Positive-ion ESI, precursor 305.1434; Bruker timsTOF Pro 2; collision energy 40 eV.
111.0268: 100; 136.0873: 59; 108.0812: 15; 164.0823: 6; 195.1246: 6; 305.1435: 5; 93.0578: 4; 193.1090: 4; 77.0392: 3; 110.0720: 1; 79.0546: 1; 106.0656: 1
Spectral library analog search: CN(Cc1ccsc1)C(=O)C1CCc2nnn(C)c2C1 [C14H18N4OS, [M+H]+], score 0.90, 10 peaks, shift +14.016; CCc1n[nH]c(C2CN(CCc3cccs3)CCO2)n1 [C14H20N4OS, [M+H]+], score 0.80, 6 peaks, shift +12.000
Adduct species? [M+H]+
Anyone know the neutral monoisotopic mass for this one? 304.1358
Which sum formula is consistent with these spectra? C15H20N4OS
What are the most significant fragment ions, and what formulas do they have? 195.1246 C9H15N4O+; 193.1090 C9H13N4O+; 164.0823 C8H10N3O+; 136.0873 C7H10N3+; 111.0268 C6H7S+; 108.0812 C7H10N+; 93.0578 C6H7N+
Neutral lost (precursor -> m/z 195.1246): C6H6S
Which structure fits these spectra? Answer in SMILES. n1(C)nnc2c1CC(C(=O)N(C)Cc1sccc1C)CC2
